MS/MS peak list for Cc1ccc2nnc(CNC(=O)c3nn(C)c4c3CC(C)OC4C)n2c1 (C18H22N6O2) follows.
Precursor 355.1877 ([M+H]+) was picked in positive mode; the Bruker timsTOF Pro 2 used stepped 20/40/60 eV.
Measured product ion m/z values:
80.0495:2 91.0545:2 92.0496:10 107.0605:3 134.0718:16 146.0720:100 149.0717:37 193.0979:38 355.1884:67
Ion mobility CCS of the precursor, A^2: 191.4
